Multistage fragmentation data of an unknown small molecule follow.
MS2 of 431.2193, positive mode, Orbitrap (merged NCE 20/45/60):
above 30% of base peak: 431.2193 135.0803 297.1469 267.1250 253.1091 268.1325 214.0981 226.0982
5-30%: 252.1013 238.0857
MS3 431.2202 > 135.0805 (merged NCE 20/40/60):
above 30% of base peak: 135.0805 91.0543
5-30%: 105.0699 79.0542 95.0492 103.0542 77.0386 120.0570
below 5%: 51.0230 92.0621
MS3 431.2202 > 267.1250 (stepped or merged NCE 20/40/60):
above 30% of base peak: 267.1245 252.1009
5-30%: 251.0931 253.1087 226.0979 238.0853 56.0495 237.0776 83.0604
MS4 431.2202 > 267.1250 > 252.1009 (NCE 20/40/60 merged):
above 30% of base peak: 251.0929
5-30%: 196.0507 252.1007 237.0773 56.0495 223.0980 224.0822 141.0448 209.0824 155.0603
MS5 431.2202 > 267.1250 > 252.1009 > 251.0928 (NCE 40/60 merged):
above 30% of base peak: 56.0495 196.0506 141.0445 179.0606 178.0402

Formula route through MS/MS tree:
C24H27N6O2+ -(C15H16N6O)-> C9H11O+
Which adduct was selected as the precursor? [M+H]+. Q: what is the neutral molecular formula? C24H26N6O2. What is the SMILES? c1c(C)ncn1-c1ccc(-c2cc(C)c(NC(C)c3ccc(OC)cc3)nn2)nc1OC. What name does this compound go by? A beta 42-IN-2.
